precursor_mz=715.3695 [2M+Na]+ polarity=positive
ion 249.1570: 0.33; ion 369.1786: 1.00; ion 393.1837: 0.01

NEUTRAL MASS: 346.1893
FORMULA: C19H26N2O4
FRAGMENTS: 369.1786 C19H26N2NaO4+; 249.1570 C12H22N2NaO2+
SMILES: CCC(NC(=O)C1CCCN1C(=O)c1ccccc1O)C1CCCO1
INSTRUMENT: Bruker timsTOF Pro 2
COLLISION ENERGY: stepped 20/40/60 eV
CCS: 252.1
